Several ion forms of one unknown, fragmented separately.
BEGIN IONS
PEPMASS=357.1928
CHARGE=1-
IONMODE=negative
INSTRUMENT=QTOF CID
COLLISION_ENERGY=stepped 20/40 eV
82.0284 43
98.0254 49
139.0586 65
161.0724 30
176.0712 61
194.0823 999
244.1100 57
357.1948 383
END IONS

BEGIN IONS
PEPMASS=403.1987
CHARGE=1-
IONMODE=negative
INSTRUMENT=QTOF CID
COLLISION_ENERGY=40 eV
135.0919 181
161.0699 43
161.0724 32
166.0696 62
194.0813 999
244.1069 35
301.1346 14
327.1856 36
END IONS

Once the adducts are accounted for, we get 358.2001 from 357.1928 as [M-H]-, 358.2005 from 403.1987 as [M+HCOO]-.
- What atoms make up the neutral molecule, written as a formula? C19H26N4O3
- What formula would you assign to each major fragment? from the [M+HCOO]- precursor, 327.1856 C18H23N4O2-; 244.1069 C13H14N3O2-; 194.0813 C10H12NO3-; 161.0724 C9H9N2O-; 135.0919 C8H11N2-
- Candidate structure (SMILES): c1(C)c(C2C(C(=O)NCC3=CCCOC3)CC(=O)N2C2CC2)cnn1C
